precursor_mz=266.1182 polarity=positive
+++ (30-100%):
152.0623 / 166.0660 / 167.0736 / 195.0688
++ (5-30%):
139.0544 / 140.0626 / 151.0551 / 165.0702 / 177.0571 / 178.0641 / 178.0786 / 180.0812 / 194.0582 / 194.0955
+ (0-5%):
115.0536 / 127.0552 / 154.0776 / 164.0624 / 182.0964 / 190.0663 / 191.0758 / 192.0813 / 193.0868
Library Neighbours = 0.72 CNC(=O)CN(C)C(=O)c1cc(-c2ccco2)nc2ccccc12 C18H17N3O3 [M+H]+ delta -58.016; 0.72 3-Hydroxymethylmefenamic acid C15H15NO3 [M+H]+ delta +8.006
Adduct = [M+H-CH3OH]+
Candidate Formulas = C11H25ClN3O2P (-0.5 ppm), C13H22F3NOS (-0.9 ppm), C18H19NO3 (+2.2 ppm), C15H23NO3S (-9.2 ppm); 25 CHNOPSFCl formulas within 10 ppm
Formula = C18H19NO3
Fragments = 195.0688 C13H9NO+, 167.0736 C12H9N+, 166.0660 C12H8N+, 165.0702 C13H9+, 152.0623 C12H8+
Smiles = COC(=O)CCC(=O)N(C)c1ccccc1-c1ccccc1
Instrument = Bruker timsTOF Pro 2
Collision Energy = 60 eV
Ccs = 156.0
